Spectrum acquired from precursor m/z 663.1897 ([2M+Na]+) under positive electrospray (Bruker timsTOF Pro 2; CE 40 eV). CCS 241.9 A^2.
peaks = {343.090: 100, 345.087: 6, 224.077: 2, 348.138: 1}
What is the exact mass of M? 320.0995. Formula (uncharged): C16H17FN2O2S. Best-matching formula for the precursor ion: C32H34F2N4NaO4S2+.
